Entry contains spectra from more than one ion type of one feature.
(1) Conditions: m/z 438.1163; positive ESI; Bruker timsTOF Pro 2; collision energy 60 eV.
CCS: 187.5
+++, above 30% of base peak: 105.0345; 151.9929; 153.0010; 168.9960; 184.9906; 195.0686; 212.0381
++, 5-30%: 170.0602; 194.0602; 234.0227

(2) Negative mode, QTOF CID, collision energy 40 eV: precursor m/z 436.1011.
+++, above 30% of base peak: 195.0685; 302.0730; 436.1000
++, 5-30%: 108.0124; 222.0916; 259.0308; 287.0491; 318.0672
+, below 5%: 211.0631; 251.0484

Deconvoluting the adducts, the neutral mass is 437.1090 from 438.1163 as [M+H]+, 437.1084 from 436.1011 as [M-H]-.
Q: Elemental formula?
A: C19H23N3O5S2
Q: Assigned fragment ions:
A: from the [M-H]- precursor, 287.0491 C14H11N2O3S-; 251.0484 C11H11N2O3S-; 108.0124 C2H6NO2S-
Q: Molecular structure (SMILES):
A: CN(C)S(=O)(=O)c1cccc(C(=O)Nc2ccc(S(=O)(=O)N3CCCC3)cc2)c1
Q: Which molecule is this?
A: 3-(dimethylsulfamoyl)-N-[4-(pyrrolidine-1-sulfonyl)phenyl]benzamide
